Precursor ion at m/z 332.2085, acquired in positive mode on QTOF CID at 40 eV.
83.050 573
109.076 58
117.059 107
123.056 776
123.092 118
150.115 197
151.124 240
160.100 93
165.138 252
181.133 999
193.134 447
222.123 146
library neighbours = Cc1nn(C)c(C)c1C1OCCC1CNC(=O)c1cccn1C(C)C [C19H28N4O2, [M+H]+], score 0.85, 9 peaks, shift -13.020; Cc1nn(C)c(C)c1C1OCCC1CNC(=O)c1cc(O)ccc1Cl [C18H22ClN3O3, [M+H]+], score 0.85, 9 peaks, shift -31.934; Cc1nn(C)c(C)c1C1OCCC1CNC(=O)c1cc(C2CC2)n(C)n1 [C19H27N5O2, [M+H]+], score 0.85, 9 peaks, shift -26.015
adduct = [M+H]+
neutral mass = 331.2008
formula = C17H25N5O2
precursor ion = C17H26N5O2+
smiles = CCc1cc(C(=O)NCC2CCOC2c2c(C)nn(C)c2C)[nH]n1
name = 3-ethyl-N-{[(2S,3R)-2-(1,3,5-trimethyl-1H-pyrazol-4-yl)oxolan-3-yl]methyl}-1H-pyrazole-5-carboxamide
